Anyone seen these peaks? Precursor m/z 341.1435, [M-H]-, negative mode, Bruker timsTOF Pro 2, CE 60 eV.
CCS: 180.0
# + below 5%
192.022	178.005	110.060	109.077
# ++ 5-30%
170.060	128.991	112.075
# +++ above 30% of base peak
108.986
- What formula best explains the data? C17H24ClFN2O2
- Main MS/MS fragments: 170.060 C11H8NO-, 128.991 C6H3ClF-, 108.986 C6H2Cl-
- Which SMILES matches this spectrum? CC(C)C(NC(=O)N1CCCC(CO)C1)c1ccc(Cl)cc1F
